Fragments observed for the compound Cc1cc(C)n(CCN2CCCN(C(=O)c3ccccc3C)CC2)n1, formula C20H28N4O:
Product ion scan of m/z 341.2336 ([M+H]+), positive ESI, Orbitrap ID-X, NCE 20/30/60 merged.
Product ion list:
(81.0331,0.10)(C5H5O+) (91.0539,0.09)(C7H7+) (109.0644,0.04) (119.0488,1.00)(C8H7O+) (119.0853,0.02)
(147.0799,0.10)(C10H11O+) (176.1068,0.05)(C11H14NO+) (202.1225,0.04)(C13H16NO+) (245.1647,0.50)(C15H21N2O+) (341.2326,0.44)(C20H29N4O+)
